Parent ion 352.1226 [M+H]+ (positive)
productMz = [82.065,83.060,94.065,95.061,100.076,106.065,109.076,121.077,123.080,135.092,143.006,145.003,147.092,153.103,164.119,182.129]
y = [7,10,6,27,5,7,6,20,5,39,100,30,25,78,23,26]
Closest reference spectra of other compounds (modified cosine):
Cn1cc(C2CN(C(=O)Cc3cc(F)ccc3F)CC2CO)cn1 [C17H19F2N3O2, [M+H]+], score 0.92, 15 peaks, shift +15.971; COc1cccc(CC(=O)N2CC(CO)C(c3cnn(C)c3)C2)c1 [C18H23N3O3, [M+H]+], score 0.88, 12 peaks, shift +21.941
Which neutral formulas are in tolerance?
C17H19ClFN3O2 (+1.0 ppm), C15H24ClFNO3P (-3.7 ppm), C20H18ClN3O (+4.2 ppm), C15H15F6N3 (-4.8 ppm), C12H17ClF3N7 (-9.3 ppm); 76 CHNOPSFCl formulas within 10 ppm
Formula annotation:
C17H19ClFN3O2
Major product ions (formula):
164.119 C9H14N3+, 147.092 C9H11N2+, 143.006 C7H5ClF+, 135.092 C8H11N2+, 95.061 C5H7N2+
What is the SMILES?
Cn1cc(C2CN(C(=O)Cc3ccc(F)cc3Cl)CC2CO)cn1
Which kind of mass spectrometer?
Bruker timsTOF Pro 2
Collision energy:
40 eV
CCS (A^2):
181.2
